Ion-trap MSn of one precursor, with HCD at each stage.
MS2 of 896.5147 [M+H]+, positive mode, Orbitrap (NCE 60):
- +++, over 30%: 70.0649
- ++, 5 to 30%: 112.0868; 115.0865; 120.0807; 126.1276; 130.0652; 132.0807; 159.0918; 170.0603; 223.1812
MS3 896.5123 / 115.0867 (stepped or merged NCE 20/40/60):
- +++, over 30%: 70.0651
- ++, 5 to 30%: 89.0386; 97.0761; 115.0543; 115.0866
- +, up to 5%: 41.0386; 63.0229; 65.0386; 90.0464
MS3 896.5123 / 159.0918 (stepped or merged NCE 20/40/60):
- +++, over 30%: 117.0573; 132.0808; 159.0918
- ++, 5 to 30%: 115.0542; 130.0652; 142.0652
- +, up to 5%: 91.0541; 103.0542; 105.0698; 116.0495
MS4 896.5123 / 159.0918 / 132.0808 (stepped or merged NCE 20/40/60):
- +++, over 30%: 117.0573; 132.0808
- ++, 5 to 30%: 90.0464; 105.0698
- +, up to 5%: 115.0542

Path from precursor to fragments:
C47H66N11O7+, minus C37H55N9O7 gives C10H11N2+, minus CHN gives C9H10N+
Question: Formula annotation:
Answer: C47H65N11O7
Question: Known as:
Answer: PMX-53
Question: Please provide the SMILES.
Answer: CC(=O)NC(Cc1ccccc1)C(=O)NC1CCCNC(=O)C(CCCN=C(N)N)NC(=O)C(Cc2c[nH]c3ccccc23)NC(=O)C(CC2CCCCC2)NC(=O)C2CCCN2C1=O
